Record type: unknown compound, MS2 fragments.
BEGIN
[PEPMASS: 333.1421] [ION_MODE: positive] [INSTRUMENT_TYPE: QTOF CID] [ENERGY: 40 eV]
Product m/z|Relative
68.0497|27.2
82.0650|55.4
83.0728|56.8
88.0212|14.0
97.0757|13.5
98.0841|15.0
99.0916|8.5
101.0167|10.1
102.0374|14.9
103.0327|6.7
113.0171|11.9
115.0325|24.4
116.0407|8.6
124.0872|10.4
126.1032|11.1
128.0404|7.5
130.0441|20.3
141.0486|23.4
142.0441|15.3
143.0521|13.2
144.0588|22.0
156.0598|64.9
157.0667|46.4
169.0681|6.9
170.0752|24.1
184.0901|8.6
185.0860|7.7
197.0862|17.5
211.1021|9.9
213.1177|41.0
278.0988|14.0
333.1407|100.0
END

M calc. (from [M+H]+): 333.1421 - 1.0073 = 332.1348 Da
Elemental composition C13H24N4O2S2 (+2.3 ppm, RDBE 4), picked from 60 formulas within 10 ppm.
Fragment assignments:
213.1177 C9H17N4S+, loss of C4H8O2S
170.0752 C7H12N3S+, loss of C6H13NO2S
156.0598 C6H10N3S+, loss of C7H15NO2S
144.0588 C5H10N3S+, loss of C8H15NO2S
141.0486 C6H9N2S+, loss of C7H16N2O2S
115.0325 C4H7N2S+, loss of C9H18N2O2S
83.0728 C5H9N+, loss of C8H16N3O2S2
82.0650 C5H8N+, loss of C8H17N3O2S2
68.0497 C4H6N+, loss of C9H19N3O2S2
Conclusion: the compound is CCCCS(=O)(=O)N1CCCN(c2nc(CC)ns2)CC1, formula C13H24N4O2S2.
